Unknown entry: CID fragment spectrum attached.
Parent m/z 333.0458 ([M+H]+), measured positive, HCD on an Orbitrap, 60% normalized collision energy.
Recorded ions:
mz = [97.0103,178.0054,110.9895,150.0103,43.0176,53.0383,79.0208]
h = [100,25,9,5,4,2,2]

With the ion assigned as [M+H]+, the free molecule has mass 333.0458 - 1.0073 = 332.0385.
52 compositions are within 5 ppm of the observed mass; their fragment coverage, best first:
C15H13N2O3PS +0.2 ppm, 100%
C16H13ClN2O2S -0.3 ppm, 100%
C11H10F2N4O4S -1.7 ppm, 100%
C14H9FN4O3S +1.8 ppm, 100%
C12H14FN2O4PS -3.2 ppm, 100%
No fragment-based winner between C16H13ClN2O2S and C15H13N2O3PS; C16H13ClN2O2S is assigned (-0.3 ppm, RDBE 11).
What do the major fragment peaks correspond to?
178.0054 C9H5ClNO+, loss of C7H9NOS
150.0103 C8H5ClN+, loss of C8H9NO2S
97.0103 C5H5S+, loss of C11H9ClN2O2
43.0176 C2H3O+, loss of C14H11ClN2OS
Structural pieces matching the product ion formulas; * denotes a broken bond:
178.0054 *c1onc(-c2ccccc2Cl)c1*
97.0103 *Cc1ccsc1
In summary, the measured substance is Cc1onc(-c2ccccc2Cl)c1C(=O)NCc1ccsc1, of composition C16H13ClN2O2S.
